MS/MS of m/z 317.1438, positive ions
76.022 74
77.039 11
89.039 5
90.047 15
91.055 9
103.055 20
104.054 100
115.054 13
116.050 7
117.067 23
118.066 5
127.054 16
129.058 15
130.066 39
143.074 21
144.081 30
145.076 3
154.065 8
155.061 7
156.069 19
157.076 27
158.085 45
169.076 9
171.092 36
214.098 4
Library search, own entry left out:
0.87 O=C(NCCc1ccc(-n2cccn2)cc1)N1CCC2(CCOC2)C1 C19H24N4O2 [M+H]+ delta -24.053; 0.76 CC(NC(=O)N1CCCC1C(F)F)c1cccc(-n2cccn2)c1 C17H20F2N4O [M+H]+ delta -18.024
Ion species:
[M+H]+
What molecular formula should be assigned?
C16H20N4OS
Which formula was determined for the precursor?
C16H21N4OS+
Which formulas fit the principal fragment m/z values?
171.092 C11H11N2+, 158.085 C10H10N2+, 157.076 C10H9N2+, 156.069 C10H8N2+, 130.066 C9H8N+, 104.054 C4H10NS+, 103.055 C8H7+, 76.022 C2H6NS+
Report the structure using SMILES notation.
O=C(NCCc1ccc(-n2cccn2)cc1)N1CCSCC1
Instrument:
Bruker timsTOF Pro 2
Collision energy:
60 eV
Collision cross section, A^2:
164.1
